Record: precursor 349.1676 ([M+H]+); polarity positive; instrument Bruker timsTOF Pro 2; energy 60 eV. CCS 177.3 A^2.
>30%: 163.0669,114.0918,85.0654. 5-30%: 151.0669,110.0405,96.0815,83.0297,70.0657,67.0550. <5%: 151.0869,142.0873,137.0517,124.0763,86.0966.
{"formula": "C17H21FN4O3", "rdbe": "9", "smiles": "O=C(CN1CCCCC(O)C1=O)NCCc1nc2cc(F)ccc2[nH]1"}
